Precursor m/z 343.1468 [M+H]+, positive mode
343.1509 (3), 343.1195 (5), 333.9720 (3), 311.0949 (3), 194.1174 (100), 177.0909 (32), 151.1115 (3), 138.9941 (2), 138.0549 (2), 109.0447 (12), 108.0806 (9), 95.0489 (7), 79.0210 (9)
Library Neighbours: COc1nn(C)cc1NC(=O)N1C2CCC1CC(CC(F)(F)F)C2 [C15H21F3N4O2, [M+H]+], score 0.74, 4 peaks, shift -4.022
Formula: C19H22N2O2S
Smiles: c1cc(NC(=S)NC(=O)c2cccc(OCCCC)c2)ccc1C
Instrument: Orbitrap ID-X
Collision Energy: NCE 20%
